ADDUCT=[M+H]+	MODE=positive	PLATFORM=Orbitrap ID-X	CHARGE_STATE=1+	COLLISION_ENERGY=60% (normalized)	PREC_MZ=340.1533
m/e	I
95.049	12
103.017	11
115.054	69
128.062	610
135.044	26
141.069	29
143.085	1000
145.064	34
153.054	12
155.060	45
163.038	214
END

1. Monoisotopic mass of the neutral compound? 339.1471
2. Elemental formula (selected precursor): C20H22NO4+
3. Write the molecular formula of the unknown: C20H21NO4
4. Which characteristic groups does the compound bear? ester; amide; alcohol; methoxy; benzene ring
5. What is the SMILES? COC(=O)c1ccc(C(=O)NCC2(O)CCc3ccccc3C2)cc1
